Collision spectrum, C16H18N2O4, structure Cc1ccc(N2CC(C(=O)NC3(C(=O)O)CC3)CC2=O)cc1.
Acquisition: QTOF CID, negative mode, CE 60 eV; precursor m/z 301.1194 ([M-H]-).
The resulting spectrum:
strong (>30%): 106.066 [C7H8N-] 109.017 [C5H3NO2-] 138.056 [C7H8NO2-] 81.035 [C5H5O-]
medium (5-30%): 83.050 100.040 [C4H6NO2-] 98.025 [C4H4NO2-] 122.025 [C6H4NO2-]
